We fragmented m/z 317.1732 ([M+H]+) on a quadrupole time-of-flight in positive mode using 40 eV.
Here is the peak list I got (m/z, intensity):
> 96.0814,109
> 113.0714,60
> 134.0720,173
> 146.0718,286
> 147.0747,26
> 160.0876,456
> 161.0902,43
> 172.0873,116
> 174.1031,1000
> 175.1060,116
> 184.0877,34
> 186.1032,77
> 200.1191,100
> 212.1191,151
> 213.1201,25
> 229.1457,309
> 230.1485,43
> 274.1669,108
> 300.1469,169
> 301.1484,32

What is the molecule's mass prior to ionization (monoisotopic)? 316.1648. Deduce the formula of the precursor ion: C15H21N6O2+. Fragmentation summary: 229.1457 C13H17N4+; 174.1031 C10H12N3+; 160.0876 C9H10N3+; 146.0718 C8H8N3+; 134.0720 C7H8N3+. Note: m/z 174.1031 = C10H12N3+. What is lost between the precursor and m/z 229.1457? C2H4N2O2. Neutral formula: C15H20N6O2. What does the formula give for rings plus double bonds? 9. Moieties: amide; tertiary amine; aniline nitrogen; urea; benzene ring; imidazole. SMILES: NC(=O)NC(=O)CN1CCCN(c2nc3ccccc3[nH]2)CC1.
